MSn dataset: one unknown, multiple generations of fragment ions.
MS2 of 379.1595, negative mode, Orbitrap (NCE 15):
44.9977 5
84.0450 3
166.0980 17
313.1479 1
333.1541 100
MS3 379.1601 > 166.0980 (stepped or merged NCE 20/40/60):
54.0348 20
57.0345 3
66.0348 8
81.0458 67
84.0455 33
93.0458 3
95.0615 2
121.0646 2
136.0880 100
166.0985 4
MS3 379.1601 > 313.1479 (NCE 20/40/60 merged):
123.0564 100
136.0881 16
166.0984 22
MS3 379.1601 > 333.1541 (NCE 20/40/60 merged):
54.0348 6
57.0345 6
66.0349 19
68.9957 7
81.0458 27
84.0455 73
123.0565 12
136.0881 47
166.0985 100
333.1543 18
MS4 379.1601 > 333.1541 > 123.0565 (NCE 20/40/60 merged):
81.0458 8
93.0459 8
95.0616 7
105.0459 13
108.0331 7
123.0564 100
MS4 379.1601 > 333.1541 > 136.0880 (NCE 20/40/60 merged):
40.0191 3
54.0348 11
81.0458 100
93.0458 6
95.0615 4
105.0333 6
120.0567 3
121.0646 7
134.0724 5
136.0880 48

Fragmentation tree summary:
C15H22F3N4O4- -(C7H10F3NO3)-> C8H12N3O-
C15H22F3N4O4- -(CH3FO2)-> C14H19F2N4O2-
C15H22F3N4O4- -(CH2O2)-> C14H20F3N4O2- -(C8H13F3N2O)-> C6H7N2O-
C15H22F3N4O4- -(CH2O2)-> C14H20F3N4O2- -(C7H10F3NO2)-> C7H10N3-
Question: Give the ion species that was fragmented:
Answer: [M+HCOO]-
Question: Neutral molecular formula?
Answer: C14H21F3N4O2
Question: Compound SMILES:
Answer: C1COC(c2ccnn2C)CN1C(=O)NC(C(C)C)C(F)(F)F
